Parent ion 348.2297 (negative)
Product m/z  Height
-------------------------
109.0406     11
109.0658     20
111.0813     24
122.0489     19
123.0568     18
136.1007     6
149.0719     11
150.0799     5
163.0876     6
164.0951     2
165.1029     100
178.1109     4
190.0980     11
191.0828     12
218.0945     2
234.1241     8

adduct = [M-H]-
formula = C19H31N3O3
fragments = 191.0828 C10H11N2O2-; 165.1029 C9H13N2O-; 149.0719 C8H9N2O-; 111.0813 C7H11O-; 109.0658 C7H9O-
groups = amide; pyrimidine
smiles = Cc1nc(C(C)(C)C)[nH]c(=O)c1C(=O)NCCOC1CCCCC1C
instrument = Bruker timsTOF Pro 2
collision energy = 60 eV
ccs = 192.9
